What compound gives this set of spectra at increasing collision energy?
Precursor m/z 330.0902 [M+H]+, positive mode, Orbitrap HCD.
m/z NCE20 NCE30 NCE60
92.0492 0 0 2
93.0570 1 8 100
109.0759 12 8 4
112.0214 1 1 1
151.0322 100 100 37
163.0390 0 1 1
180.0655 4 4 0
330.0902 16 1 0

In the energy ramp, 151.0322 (C7H7N2S+) starts as the base peak and 93.0570 (C6H7N+) ends as it.
formula: C16H15N3O3S
smiles: COC(=O)c1cccc(C(=O)NC(=S)NCc2cccnc2)c1
